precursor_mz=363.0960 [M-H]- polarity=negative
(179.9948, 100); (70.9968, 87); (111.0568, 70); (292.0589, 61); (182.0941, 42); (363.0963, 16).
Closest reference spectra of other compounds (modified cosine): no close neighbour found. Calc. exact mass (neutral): 364.1028. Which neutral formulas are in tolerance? C12H23ClF2N2O4S (-0.6 ppm), C10H19F3N4O5S (+1.2 ppm), C16H20N4O2S2 (+1.4 ppm), C14H17N6O4P (-4.4 ppm), C26H14F2 (-8.5 ppm); 132 CHNOPSFCl formulas within 10 ppm. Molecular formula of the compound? C16H20N4O2S2. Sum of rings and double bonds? 9. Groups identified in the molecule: amide; urea; pyrrolidine; thiophene; thiazole. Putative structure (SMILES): CCNC(=O)N1CCC(NC(=O)c2sc(-c3ccsc3)nc2C)C1. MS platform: Bruker timsTOF Pro 2. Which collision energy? stepped 20/40/60 eV. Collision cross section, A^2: 196.6.
